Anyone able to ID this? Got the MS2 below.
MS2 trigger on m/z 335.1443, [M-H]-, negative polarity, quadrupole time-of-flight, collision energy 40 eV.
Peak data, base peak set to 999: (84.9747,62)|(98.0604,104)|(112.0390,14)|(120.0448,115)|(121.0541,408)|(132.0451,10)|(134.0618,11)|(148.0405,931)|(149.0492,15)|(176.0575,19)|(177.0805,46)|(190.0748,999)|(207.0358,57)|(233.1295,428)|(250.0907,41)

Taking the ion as [M-H]-, the neutral mass is 335.1443 + 1.0073 = 336.1516 Da.
50 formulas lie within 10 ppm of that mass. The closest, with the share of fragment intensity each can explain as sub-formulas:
C17H24N2O3S +2.4 ppm, 100%
C14H23ClF2N4O -3.8 ppm, 98%
C12H25ClN6OS +5.0 ppm, 99%
C11H25N6O2PS +5.5 ppm, 99%
C10H21FN8O2S +7.0 ppm, 99%
Note: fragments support C17H24N2O3S best. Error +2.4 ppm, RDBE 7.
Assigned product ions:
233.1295 C13H17N2O2-, loss of C4H6OS
207.0358 C10H9NO2S-, loss of C7H14NO
148.0405 C8H6NO2-, loss of C9H17NOS
121.0541 C7H7NO-, loss of C10H16NO2S
120.0448 C7H6NO-, loss of C10H17NO2S
98.0604 C5H8NO-, loss of C12H15NO2S
84.9747 C3HOS-, loss of C14H22N2O2
So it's CCC(=O)N1CSCC1C(=O)Nc1ccc(OC(C)C)cc1C, which fits C17H24N2O3S.
